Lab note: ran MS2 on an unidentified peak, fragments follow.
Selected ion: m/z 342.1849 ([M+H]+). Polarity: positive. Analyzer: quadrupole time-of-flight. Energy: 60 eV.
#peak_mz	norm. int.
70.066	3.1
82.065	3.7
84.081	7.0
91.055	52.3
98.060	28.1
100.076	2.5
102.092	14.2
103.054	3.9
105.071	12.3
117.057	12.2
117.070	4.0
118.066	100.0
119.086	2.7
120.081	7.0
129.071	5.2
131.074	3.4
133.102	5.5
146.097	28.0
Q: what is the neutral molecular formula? C16H27N3O3S
Elucidated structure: CC1CN(S(=O)(=O)NCC(N)c2ccc(C(C)C)cc2)CCO1
